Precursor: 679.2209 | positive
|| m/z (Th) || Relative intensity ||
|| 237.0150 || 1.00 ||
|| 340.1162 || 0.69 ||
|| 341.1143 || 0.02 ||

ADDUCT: [2M+H]+
FORMULA: C15H21N3O2S2
FRAGMENTS: 237.0150 C10H9N2OS2+
SMILES: CCC(CCO)NC(=O)c1cc2sc(N3CCCC3)nc2s1
INSTRUMENT: Bruker timsTOF Pro 2
COLLISION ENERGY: 40 eV
CCS: 261.1
